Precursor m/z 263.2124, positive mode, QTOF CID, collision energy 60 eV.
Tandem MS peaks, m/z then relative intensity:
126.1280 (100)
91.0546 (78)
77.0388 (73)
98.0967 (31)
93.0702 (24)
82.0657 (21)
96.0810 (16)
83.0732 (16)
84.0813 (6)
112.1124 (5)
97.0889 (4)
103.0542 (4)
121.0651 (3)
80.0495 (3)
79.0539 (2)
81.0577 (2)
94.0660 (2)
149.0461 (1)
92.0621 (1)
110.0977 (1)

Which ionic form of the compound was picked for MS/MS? [M+H]+
Formulas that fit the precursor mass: C13H27FN2O2 (-2.0 ppm), C16H26N2O (+2.3 ppm), C14H31O2P (-4.0 ppm), C15H31ClO (-4.7 ppm), C9H23FN8 (+8.2 ppm)
Top-ranked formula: C16H26N2O
MS2 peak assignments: 126.1280 C8H16N+, 98.0967 C6H12N+, 93.0702 C7H9+, 91.0546 C7H7+, 77.0388 C6H5+
Connectivity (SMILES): CN1CCC(C)(CNCc2ccc(CO)cc2)CC1
